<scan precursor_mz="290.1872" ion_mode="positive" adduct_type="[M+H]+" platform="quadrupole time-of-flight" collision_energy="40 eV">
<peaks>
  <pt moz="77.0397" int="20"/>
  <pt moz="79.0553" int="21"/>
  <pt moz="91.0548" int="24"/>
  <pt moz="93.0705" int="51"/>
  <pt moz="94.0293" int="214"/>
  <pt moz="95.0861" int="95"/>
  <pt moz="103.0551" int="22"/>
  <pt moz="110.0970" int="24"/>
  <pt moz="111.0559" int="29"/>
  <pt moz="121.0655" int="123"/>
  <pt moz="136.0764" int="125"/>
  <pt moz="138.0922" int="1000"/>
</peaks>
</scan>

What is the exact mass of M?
289.1790
What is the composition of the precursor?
C16H24N3O2+
Exercise: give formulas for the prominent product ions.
138.0922 C8H12NO+, 136.0764 C8H10NO+, 121.0655 C8H9O+, 95.0861 C7H11+, 94.0293 C5H4NO+
Give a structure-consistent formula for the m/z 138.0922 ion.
C8H12NO+
Mass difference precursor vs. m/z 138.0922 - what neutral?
C8H12N2O
Based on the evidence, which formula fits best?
C16H23N3O2
Degree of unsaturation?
7
Notes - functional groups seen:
amide; lactam
Structure, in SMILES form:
CC(C)n1cccc1C(=O)NC12CCCCC1NC(=O)C2
